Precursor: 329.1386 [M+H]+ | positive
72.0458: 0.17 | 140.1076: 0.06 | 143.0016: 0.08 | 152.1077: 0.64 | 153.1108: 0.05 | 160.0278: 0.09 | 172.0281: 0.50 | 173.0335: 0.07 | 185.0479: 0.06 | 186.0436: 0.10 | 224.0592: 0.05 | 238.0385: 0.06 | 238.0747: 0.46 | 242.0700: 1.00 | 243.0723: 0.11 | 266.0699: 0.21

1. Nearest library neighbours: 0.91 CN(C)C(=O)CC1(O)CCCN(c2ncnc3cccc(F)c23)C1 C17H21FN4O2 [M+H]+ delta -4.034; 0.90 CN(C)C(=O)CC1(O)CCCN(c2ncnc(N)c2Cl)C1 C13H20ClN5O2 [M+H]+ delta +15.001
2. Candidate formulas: C14H21ClN4O3 (+3.4 ppm), C17H17FN4O2 (-6.8 ppm), C8H19F2N8O2P (-7.1 ppm), C14H24Cl2F2N2 (+8.7 ppm), C10H17FN10S (-8.9 ppm); 58 CHNOPSFCl formulas within 10 ppm
3. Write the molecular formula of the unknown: C14H21ClN4O3
4. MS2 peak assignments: 242.0700 C10H13ClN3O2+, 172.0281 C6H7ClN3O+, 152.1077 C9H14NO+
5. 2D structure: COc1ncc(Cl)c(N2CCCC(O)(CC(=O)N(C)C)C2)n1
6. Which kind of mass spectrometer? Bruker timsTOF Pro 2
7. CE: 40 eV
8. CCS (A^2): 171.4
